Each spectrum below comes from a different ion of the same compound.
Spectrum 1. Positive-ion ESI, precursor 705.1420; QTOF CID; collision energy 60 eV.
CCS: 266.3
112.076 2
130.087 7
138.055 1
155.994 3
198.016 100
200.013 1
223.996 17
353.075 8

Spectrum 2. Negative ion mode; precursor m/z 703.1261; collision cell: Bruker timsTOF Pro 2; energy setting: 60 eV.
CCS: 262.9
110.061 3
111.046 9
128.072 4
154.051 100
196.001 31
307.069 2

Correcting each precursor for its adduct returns 352.0674 from 705.1420 as [2M+H]+, 352.0667 from 703.1261 as [2M-H]-.
Question: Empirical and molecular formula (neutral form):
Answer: C14H16N4O3S2
Question: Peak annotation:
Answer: from the [2M-H]- precursor, 196.001 C7H6N3S2-, 154.051 C7H8NO3-, 128.072 C6H10NO2-, 111.046 C6H7O2-
Question: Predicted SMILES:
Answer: Cc1ccsc1-c1nsc(NC(=O)NC2CCC(C(=O)O)C2)n1
